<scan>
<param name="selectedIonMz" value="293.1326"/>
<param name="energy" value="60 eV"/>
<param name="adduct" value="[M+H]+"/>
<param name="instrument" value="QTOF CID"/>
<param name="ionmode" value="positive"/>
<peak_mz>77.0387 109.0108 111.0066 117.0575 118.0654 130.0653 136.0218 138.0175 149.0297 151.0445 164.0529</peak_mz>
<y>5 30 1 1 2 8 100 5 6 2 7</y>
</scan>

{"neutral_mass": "292.1245", "precursor_ion": "C15H21N2O2S+", "fragments": "164.0529 C9H10NS+, 149.0297 C8H7NS+, 136.0218 C7H6NS+, 130.0653 C9H8N+, 109.0108 C6H5S+", "diagnostic_ions": "77.0387 = phenyl", "formula": "C15H20N2O2S", "rdbe": "7", "groups": "amide; aniline nitrogen; thioether; benzene ring; morpholine", "smiles": "C(C(=O)N1CCOC(C)C1)N1CCSc2ccccc21", "name": "2-(3,4-dihydro-2H-1,4-benzothiazin-4-yl)-1-(2-methylmorpholin-4-yl)ethan-1-one"}
